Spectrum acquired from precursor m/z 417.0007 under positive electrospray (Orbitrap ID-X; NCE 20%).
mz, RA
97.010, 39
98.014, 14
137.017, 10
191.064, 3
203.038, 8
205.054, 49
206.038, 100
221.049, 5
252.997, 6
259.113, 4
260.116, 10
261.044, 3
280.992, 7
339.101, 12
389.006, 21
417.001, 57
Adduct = [M+H]+
Neutral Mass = 415.9943
Fragments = 389.006 C16H14BrN4OS+, 280.992 C11H10BrN2O2+, 252.997 C10H10BrN2O+, 221.049 C9H9N4OS+, 206.038 C9H8N3OS+, 205.054 C9H9N4S+, 203.038 C9H7N4S+, 137.017 C6H5N2S+
Neutral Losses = CO (carbon monoxide) to 389.006
Formula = C17H13BrN4O2S
Smiles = C1CNC(=O)C(c2cccc(Br)c2)N1C(=O)c1nc2cccnc2s1
Name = 3-(3-bromophenyl)-4-{[1,3]thiazolo[5,4-b]pyridine-2-carbonyl}piperazin-2-one
